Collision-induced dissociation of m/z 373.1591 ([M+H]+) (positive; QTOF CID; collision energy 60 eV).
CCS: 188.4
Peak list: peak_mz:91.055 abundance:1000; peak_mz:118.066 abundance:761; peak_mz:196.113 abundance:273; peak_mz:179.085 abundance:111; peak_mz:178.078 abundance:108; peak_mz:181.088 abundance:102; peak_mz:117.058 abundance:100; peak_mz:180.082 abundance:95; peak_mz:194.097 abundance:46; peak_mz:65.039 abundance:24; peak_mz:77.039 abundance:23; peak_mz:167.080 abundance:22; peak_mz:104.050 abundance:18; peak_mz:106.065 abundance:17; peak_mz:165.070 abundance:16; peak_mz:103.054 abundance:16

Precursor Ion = C20H25N2O3S+
Fragments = 196.113 C14H14N+; 118.066 C8H8N+; 91.055 C7H7+
Formula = C20H24N2O3S
Rdbe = 10
Smiles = CN(C(=O)CNc1ccccc1Cc1ccccc1)C1CCS(=O)(=O)C1
